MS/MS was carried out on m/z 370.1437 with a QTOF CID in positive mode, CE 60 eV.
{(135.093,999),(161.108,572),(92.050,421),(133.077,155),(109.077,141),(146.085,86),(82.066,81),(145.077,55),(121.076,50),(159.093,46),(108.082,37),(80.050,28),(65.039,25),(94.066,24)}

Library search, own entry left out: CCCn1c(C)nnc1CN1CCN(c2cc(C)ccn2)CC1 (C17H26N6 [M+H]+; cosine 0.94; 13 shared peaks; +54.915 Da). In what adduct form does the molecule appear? [M+H]+. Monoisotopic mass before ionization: 369.1356. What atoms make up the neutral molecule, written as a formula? C19H20ClN5O. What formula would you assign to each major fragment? 146.085 C9H10N2+; 109.077 C6H9N2+; 92.050 C6H6N+. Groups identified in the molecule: tertiary amine, benzene ring, pyridine, piperazine, pyrimidine, aryl chloride. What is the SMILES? Cc1ccnc(N2CCN(Cc3nc4ccc(Cl)cc4c(=O)[nH]3)CC2)c1.
